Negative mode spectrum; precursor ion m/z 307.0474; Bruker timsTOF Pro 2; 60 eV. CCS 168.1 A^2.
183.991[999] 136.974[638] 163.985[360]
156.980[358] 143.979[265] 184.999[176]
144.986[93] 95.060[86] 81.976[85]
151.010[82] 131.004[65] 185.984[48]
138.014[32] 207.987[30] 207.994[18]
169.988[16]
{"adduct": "[M-H]-", "neutral_mass": "308.0543", "formula": "C13H10F2N4OS", "smiles": "Cc1c(C(=O)Nc2nc3cc(F)c(F)cc3s2)cnn1C"}
